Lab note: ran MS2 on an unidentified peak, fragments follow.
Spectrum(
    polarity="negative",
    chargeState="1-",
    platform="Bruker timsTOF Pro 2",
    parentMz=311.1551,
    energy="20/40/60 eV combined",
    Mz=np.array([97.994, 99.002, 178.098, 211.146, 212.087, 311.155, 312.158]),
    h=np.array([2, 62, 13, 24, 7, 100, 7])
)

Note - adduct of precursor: [M-H]-. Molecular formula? C14H24N4O2S. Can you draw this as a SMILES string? CC(C)CC(NC(=O)C(C)N(C)C)C(=O)Nc1nccs1. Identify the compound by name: 2-[(2S)-2-(dimethylamino)propanamido]-4-methyl-N-(1,3-thiazol-2-yl)pentanamide.
